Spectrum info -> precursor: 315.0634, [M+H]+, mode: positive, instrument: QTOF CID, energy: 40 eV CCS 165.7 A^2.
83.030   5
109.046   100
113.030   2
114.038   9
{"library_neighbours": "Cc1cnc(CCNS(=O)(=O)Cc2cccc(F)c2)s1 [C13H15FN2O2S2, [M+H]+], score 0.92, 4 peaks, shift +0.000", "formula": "C13H15FN2O2S2", "fragments": "109.046 C7H6F+", "smiles": "Cc1cnc(CCNS(=O)(=O)Cc2ccccc2F)s1"}
